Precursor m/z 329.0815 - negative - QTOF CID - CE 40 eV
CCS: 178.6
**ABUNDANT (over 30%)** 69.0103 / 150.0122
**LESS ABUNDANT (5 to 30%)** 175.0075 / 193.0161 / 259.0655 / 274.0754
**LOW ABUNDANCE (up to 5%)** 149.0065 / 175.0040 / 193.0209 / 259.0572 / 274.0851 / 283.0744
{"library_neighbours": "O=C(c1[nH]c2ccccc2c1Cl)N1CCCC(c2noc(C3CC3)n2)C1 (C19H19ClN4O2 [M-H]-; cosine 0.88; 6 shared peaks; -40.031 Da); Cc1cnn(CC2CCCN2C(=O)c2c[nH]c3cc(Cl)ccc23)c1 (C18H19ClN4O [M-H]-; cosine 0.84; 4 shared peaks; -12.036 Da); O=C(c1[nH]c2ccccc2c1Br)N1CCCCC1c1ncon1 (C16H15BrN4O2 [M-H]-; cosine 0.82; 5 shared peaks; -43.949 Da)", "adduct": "[M-H]-", "formula": "C16H15ClN4O2", "fragments": "259.0655 C14H12ClN2O-, 150.0122 C8H5ClN-, 69.0103 C2HN2O-", "smiles": "O=C(c1cc2cc(Cl)ccc2[nH]1)N1CCCCC1c1ncon1"}
